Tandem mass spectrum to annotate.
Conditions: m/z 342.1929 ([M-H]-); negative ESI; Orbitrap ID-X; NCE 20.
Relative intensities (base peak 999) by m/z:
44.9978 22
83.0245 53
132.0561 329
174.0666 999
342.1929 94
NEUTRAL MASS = 343.2008
FRAGMENTS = 174.0666 C9H8N3O-; 132.0561 C7H6N3-; 83.0245 C3H3N2O-
FORMULA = C18H25N5O2
SMILES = Cc1nc(-c2cccc(NC(=O)NCCC3CCN(C)CC3)c2)no1
